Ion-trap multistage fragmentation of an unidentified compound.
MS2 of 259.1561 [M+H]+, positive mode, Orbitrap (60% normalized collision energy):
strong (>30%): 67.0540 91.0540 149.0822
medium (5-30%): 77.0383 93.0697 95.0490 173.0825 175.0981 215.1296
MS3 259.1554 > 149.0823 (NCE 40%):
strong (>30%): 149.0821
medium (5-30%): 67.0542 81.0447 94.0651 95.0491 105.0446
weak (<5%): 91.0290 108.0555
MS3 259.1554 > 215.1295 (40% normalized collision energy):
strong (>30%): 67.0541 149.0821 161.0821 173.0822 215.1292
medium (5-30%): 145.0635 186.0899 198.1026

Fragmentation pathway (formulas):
C14H19N4O+ -(C7H10O)-> C7H9N4+
C14H19N4O+ -(C2H4O)-> C12H15N4+
Molecular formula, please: C14H18N4O
Give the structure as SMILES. Cc1nnc(N2C3CCC2CC(O)C3)c(C#N)c1C
What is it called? 3-{3-hydroxy-8-azabicyclo[3.2.1]octan-8-yl}-5,6-dimethylpyridazine-4-carbonitrile
